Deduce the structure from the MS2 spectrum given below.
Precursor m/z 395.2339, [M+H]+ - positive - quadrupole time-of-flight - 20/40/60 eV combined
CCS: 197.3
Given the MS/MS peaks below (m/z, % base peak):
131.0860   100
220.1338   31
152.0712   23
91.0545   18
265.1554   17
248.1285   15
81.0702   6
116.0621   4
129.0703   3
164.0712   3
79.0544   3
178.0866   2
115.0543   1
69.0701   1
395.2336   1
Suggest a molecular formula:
C24H30N2O3
Propose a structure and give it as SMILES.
CC(C)CC(C(=O)NC1CCCc2ccccc21)N1C(=O)C2CC=CCC2C1=O
